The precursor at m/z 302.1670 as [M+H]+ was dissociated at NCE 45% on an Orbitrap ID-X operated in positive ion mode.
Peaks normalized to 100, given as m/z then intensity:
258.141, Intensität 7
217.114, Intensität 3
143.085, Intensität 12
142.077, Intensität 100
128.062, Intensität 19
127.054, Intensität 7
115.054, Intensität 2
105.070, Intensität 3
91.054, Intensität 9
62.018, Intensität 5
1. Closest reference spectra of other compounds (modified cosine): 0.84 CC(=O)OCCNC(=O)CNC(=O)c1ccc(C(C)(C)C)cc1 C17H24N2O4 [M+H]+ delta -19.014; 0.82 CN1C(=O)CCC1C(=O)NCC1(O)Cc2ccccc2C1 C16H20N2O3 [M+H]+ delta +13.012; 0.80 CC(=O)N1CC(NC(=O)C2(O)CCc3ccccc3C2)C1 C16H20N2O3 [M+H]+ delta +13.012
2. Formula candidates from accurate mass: C19H24ClN (0.0 ppm), C17H20FN3O (+2.3 ppm), C15H25FNO2P (-3.2 ppm), C7H18F3N9O (+3.6 ppm), C9H24FN5O3S (+4.4 ppm); 10 CHNOPSFCl formulas within 5 ppm
3. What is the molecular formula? C17H20FN3O
4. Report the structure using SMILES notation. CCc1ncnc(NCC2(c3ccccc3)CC(O)C2)c1F
